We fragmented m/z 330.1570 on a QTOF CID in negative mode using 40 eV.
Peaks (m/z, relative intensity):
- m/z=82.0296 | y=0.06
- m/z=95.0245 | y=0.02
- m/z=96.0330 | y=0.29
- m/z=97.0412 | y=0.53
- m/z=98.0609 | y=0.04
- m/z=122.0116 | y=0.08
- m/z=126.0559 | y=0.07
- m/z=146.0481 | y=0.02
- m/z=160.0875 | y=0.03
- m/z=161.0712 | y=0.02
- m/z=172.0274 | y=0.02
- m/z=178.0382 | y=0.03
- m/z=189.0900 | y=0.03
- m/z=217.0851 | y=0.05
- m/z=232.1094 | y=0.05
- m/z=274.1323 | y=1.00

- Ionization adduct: [M-H]-
- Identify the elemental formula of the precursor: C16H20N5O3-
- Anyone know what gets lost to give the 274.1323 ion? C3H4O
- Empirical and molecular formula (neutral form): C16H21N5O3
- Substructures: amide, lactam, pyrazole
- Proposed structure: N1(CC)C(=O)CC(C(=O)Nc2nocc2C)C1c1cnn(C)c1C
